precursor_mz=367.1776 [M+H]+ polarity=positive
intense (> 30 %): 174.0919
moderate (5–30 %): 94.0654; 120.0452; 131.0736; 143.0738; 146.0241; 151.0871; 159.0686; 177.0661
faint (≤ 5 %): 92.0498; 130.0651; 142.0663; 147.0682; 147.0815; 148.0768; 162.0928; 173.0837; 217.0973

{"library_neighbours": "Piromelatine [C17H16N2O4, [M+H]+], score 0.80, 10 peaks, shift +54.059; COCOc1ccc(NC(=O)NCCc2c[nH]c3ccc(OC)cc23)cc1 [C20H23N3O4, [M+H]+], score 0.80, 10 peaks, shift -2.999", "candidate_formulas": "C13H27F4N2O3P (+2.1 ppm), C20H22N4O3 (+3.1 ppm), C17H28F2O4S (+7.3 ppm); 62 CHNOPSFCl formulas within 10 ppm", "formula": "C20H22N4O3", "fragments": "177.0661 C9H9N2O2+; 174.0919 C11H12NO+; 151.0871 C8H11N2O+; 146.0241 C8H4NO2+; 143.0738 C10H9N+; 131.0736 C9H9N+; 120.0452 C7H6NO+; 94.0654 C6H8N+", "diagnostic_ions": "130.0651 = indolylmethyl (quinolinium)", "name": "4-({[2-(5-methoxy-1H-indol-3-yl)ethyl]carbamoyl}amino)-N-methylbenzamide", "smiles": "CNC(=O)c1ccc(NC(=O)NCCc2c[nH]c3ccc(OC)cc23)cc1", "instrument": "Bruker timsTOF Pro 2", "collision_energy": "40 eV", "ccs": "182.9"}
